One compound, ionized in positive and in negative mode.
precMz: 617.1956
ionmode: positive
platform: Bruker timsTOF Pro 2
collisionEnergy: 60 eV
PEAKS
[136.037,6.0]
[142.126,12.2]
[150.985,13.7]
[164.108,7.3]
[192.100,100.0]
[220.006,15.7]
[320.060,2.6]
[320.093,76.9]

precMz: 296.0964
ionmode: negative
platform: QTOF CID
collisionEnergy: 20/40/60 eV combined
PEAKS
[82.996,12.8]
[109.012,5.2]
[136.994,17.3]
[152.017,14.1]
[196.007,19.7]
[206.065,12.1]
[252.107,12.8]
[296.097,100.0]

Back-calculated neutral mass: 297.1032 from 617.1956 as [2M+Na]+; 297.1037 from 296.0964 as [M-H]-.
- Formula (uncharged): C14H19NO4S
- Annotate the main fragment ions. from the [2M+Na]+ precursor, 320.093 C14H19NNaO4S+; 220.006 C10H6NO3S+; 192.100 C9H15NNaO2+; 164.108 C10H14NO+; 136.037 C5H7NNaO2+
- Identify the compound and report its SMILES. CCOC1CC(NC(=O)c2ccsc2)(C(=O)O)C1(C)C
